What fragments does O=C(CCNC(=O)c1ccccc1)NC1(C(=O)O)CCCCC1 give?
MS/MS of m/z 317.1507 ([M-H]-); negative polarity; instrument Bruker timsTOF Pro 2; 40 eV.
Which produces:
s (> 30 %): 142.0876 [C7H12NO2-]
m (5–30 %): 120.0459 [C7H6NO-] 152.1084 [C9H14NO-] 140.1088 [C8H14NO-]
w (≤ 5 %): 196.0980 [C10H14NO3-]
Ion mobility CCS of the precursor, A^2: 177.5
